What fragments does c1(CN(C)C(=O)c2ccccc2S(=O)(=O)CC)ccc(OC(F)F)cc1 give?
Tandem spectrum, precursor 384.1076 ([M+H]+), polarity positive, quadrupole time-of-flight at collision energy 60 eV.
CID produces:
# Dominant, > 30 %
107.0494
# Intermediate, 5–30 %
77.0389, 157.0462, 168.9958
# Minor, ≤ 5 %
104.0259
Collision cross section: 183.2
